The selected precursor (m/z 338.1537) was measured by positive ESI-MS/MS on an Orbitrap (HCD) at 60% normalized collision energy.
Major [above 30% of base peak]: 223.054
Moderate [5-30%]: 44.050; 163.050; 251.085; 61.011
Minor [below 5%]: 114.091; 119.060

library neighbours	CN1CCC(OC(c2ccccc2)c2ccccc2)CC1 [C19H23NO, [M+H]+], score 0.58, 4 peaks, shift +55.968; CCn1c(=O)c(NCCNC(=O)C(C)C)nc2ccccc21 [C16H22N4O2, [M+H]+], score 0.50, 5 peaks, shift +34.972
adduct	[M+H]+
candidate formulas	C16H23N3O3S (+1.2 ppm), C13H24FN3O4S (-2.2 ppm), C14H28NO4PS (-3.7 ppm), C11H24ClN7OS (+3.8 ppm), C10H24N7O2PS (+4.3 ppm); 24 CHNOPSFCl formulas within 5 ppm
formula	C16H23N3O3S
fragments	251.085 C12H15N2O2S+; 223.054 C10H11N2O2S+; 44.050 C2H6N+
groups	ester, tertiary amine, aniline nitrogen, benzene ring, morpholine
smiles	CCOC(=O)c1ccc(NC(=S)NCCN2CCOCC2)cc1
